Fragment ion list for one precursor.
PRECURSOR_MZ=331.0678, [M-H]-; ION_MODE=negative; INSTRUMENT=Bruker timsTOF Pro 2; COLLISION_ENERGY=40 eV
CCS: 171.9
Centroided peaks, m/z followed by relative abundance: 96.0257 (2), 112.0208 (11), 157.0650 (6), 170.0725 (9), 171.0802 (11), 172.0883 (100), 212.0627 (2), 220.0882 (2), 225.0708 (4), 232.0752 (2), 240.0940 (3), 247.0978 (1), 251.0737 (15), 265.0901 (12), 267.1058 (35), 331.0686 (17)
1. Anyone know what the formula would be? C15H13FN4O2S
2. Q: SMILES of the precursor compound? Cn1ccnc1-c1cccc(NS(=O)(=O)c2cncc(F)c2)c1
